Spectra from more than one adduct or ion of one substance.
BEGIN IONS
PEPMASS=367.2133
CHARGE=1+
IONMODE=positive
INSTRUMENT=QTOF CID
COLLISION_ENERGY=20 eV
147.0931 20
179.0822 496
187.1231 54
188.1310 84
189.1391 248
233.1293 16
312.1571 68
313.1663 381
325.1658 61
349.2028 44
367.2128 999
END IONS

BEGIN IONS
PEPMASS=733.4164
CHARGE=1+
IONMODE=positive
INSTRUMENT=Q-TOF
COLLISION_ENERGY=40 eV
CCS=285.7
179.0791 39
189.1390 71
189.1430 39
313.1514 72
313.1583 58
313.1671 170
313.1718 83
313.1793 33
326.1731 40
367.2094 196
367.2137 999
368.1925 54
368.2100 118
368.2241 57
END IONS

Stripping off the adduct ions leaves 366.2060 from 367.2133 as [M+H]+; 366.2046 from 733.4164 as [2M+H]+.
FORMULA	C21H26N4O2
FRAGMENTS	from the [2M+H]+ precursor, 367.2137 C21H27N4O2+; 313.1671 C17H21N4O2+; 189.1390 C12H17N2+
SMILES	CC1Cc2c(C(=O)N3CCN(CC4CC4)c4ccccc43)n[nH]c2C(C)O1
